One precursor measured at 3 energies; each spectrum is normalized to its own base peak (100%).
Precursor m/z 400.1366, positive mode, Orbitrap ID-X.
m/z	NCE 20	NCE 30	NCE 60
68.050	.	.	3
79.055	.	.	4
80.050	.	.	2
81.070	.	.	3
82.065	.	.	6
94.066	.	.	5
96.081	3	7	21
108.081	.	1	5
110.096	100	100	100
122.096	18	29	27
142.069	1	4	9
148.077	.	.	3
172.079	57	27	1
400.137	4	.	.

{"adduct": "[M+H]+", "fragments": "172.079 C8H14NOS+; 122.096 C8H12N+; 110.096 C7H12N+; 96.081 C6H10N+", "formula": "C17H25N3O4S2", "smiles": "CCNS(=O)(=O)c1ccc(C(=O)N=S2(=O)CCCC3(CCCN3)C2)cc1"}
